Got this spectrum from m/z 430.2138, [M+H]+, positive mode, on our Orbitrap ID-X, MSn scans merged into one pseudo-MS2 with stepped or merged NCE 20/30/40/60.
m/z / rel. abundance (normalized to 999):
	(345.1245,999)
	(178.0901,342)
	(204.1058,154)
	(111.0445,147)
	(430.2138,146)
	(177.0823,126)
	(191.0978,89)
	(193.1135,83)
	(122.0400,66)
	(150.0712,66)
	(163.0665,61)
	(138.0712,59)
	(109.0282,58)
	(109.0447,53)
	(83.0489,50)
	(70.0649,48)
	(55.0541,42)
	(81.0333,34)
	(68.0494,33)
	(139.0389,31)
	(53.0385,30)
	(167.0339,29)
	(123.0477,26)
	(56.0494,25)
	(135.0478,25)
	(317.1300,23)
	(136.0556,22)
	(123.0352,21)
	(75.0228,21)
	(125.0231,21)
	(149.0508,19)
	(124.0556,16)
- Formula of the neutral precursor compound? C23H28FN3O4
- Can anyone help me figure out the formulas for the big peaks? 345.1245 C18H18FN2O4+; 191.0978 C11H12FN2+; 178.0901 C10H11FN2+; 177.0823 C10H10FN2+; 111.0445 C6H7O2+
- how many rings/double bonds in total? 11
- Functional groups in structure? amide, tertiary amine, aniline nitrogen, benzene ring, piperazine, aryl fluoride
- Annotated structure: O=C(COc1coc(CN2CCN(c3ccccc3F)CC2)cc1=O)NC1CCCC1
